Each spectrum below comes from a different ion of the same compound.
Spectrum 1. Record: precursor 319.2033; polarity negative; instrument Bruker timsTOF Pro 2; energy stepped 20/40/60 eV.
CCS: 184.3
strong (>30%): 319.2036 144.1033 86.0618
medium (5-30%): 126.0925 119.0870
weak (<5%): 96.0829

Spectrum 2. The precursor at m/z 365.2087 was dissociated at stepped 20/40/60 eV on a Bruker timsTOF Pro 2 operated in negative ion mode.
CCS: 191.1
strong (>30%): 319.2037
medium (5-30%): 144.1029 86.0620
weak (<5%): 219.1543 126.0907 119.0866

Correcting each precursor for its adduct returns 320.2106 from 319.2033 as [M-H]-; 320.2105 from 365.2087 as [M+HCOO]-.
Formula	C18H28N2O3
Fragments	from the [M-H]- precursor, 144.1033 C7H14NO2-; 126.0925 C7H12NO-; 119.0870 C9H11-; 86.0618 C4H8NO-
Smiles	Cc1cccc(C)c1CCNC(=O)N(C)CC1(O)CCOCC1
